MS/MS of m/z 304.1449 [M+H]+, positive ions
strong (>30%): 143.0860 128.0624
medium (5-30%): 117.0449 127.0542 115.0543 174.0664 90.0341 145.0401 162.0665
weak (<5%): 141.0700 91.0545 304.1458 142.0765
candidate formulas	C11H19ClFN7 (+0.6 ppm), C19H17N3O (+1.5 ppm), C11H18F5N3O (+2.0 ppm), C10H24Cl2FN5 (-5.5 ppm); 29 CHNOPSFCl formulas within 10 ppm
formula	C19H17N3O
diagnostic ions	91.0545 = benzyl/tropylium
name	N-{1H,1aH,2H,3H,7bH-cyclopropa[a]naphthalen-1-yl}-5-cyano-6-methylpyridine-2-carboxamide
smiles	Cc1nc(C(=O)NC2C3CCc4ccccc4C32)ccc1C#N
instrument	Bruker timsTOF Pro 2
collision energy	20/40/60 eV combined
ccs	171.0
